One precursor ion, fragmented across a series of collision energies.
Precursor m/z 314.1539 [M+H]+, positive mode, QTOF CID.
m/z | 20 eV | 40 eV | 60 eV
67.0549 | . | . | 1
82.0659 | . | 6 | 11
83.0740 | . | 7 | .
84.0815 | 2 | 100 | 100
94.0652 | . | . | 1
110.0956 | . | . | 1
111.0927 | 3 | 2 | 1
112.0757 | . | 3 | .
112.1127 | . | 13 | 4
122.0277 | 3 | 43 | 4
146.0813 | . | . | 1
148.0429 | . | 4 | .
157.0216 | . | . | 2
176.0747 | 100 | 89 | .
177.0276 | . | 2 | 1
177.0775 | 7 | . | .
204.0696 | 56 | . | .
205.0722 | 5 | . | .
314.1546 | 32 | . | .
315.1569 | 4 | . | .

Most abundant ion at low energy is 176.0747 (C7H14NO2S+); at high energy it is 84.0815 (C5H10N+).
formula: C14H23N3O3S
name: N-[(1-cyanocyclobutyl)methyl]-1-(ethanesulfonyl)piperidine-3-carboxamide
smiles: CCS(=O)(=O)N1CCCC(C(=O)NCC2(C#N)CCC2)C1
